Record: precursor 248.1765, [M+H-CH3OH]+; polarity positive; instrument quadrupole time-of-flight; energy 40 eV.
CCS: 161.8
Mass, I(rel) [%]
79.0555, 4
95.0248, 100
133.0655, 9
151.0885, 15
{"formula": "C15H25N3O2", "name": "N-[1-(1-methoxycyclobutyl)ethyl]-1-(2-methylpropyl)-1H-pyrazole-4-carboxamide", "smiles": "COC1(C(C)NC(=O)c2cnn(CC(C)C)c2)CCC1"}
